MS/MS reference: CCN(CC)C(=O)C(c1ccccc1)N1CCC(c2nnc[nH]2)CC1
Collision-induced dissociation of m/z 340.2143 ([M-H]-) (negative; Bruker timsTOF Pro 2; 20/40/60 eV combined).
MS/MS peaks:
239.1305 100 C14H15N4-
94.0417 48 C4H4N3-
340.2143 46 C19H26N5O-
267.1261 26 C15H15N4O-
120.0569 6 C6H6N3-
108.0574 5 C5H6N3-
109.0775 4 C6H9N2-
102.0354 2 C7H4N-
